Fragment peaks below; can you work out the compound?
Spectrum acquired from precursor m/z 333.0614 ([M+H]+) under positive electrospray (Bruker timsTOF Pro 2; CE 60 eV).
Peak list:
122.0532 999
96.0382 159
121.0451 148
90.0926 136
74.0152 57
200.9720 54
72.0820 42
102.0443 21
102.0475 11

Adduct [M+H]+ -> M = 333.0614 - 1.0073 = 332.0541 Da
Allowing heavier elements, C13H18BrFN2O2 fits at +1.7 ppm (RDBE 5).
The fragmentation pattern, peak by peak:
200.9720 C8H7BrF+, loss of C5H12N2O2
122.0532 C8H7F+, loss of C5H12BrN2O2
121.0451 C8H6F+, loss of C5H13BrN2O2
96.0382 C6H5F+, loss of C7H14BrN2O2
90.0926 C4H12NO+, loss of C9H7BrFNO
74.0152 C6H2+, loss of C7H17BrFN2O2
72.0820 C4H10N+, loss of C9H9BrFNO2
Likely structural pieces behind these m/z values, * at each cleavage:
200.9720 *CCc1ccc(F)c(Br)c1
122.0532 *CCc1ccc(F)c(*)c1
121.0451 *CCc1ccc(F)c(*)c1
96.0382 *c1ccc(F)c(*)c1
Match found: C13H18BrFN2O2 / CCC(CO)NC(=O)NCCc1ccc(F)c(Br)c1
